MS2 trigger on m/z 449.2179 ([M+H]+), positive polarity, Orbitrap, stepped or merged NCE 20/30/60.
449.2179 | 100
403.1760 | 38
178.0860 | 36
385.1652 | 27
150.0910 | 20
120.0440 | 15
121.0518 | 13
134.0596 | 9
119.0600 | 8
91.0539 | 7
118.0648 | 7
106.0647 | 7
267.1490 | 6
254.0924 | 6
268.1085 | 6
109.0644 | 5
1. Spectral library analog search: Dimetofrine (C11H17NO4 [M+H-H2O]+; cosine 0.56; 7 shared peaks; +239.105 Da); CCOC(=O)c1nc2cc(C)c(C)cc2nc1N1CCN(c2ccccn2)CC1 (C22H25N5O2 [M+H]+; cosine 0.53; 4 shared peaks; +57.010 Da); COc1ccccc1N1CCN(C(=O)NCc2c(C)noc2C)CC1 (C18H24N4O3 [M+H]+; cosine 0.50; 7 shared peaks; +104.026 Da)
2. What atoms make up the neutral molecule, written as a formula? C25H28N4O4
3. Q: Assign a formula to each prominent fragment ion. 403.1760 C23H23N4O3+, 385.1652 C23H21N4O2+, 150.0910 C9H12NO+, 134.0596 C8H8NO+, 120.0440 C7H6NO+
4. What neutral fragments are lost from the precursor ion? C2H6O (ethanol) to 403.1760
5. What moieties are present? ester; methoxy; aniline nitrogen; benzene ring; piperazine
6. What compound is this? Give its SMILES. CCOC(=O)c1nn(-c2ccc(C)cc2)c(=O)cc1N1CCN(c2ccccc2OC)CC1
